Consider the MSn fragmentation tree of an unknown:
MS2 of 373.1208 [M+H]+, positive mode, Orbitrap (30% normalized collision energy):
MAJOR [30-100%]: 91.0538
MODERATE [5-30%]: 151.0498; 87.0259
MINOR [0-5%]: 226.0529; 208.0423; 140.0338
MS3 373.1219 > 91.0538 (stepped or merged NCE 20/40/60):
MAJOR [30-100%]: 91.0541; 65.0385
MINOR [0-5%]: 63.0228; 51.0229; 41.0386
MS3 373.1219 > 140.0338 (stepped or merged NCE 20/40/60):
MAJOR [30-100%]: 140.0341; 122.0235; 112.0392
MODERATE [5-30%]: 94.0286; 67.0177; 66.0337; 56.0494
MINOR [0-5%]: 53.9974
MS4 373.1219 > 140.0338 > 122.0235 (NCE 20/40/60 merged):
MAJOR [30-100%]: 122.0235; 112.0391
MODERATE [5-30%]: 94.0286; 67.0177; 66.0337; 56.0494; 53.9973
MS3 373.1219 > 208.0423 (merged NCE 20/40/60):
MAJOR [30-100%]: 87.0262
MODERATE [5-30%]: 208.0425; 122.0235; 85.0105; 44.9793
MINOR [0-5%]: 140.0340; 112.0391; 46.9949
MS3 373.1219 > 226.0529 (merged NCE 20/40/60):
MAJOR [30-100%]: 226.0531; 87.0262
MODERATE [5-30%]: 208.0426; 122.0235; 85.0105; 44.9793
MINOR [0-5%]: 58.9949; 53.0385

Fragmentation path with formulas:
C19H21N2O4S+ -(C12H14N2O4S)-> C7H7+
C19H21N2O4S+ -(C9H11NO2)-> C10H10NO2S+
{"formula": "C19H20N2O4S", "smiles": "O=C(CNC(=O)c1cccnc1OC1CCSC1)OCc1ccccc1"}
